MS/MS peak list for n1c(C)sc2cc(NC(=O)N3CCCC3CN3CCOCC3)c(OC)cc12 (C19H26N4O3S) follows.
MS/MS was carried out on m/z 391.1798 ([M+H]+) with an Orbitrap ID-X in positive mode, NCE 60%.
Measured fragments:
m/z 55.054 2 <C4H7+>, 56.049 12 <C3H6N+>, 84.080 100 <C5H10N+>, 100.075 3 <C5H10NO+>, 112.075 3 <C6H10NO+>, 149.023 6.
